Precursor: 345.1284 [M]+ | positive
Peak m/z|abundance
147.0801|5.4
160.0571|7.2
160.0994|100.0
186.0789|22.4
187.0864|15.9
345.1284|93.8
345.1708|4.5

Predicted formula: C18H17F2N3O2. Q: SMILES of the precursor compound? CCn1cc(NC(=O)Nc2ccc(OC(F)F)cc2)c2ccccc21. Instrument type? Orbitrap ID-X. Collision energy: NCE 20.
